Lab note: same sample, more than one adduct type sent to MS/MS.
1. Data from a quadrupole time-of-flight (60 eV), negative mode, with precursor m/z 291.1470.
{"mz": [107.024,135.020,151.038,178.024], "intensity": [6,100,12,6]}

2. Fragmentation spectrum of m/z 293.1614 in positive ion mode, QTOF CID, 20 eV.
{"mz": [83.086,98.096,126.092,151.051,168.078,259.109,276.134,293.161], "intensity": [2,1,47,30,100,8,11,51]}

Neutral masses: 292.1543 from 291.1470 as [M-H]-, 292.1541 from 293.1614 as [M+H]+.
formula	C14H20N4O3
fragments	from the [M-H]- precursor, 178.024 C7H4N3O3-; 135.020 C6H3N2O2-; 107.024 C5H3N2O-
smiles	COc1ncc(NC(=O)C2CCCC(N)C2)cc1C(N)=O
name	5-(3-aminocyclohexaneamido)-2-methoxypyridine-3-carboxamide
